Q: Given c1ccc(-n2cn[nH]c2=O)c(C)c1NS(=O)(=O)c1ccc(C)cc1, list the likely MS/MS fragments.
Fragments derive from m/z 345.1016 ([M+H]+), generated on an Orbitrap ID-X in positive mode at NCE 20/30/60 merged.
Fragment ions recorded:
strong (>30%): 106.0650 131.0603 133.0760 159.0551 173.0822 189.0769 190.0846 345.1010
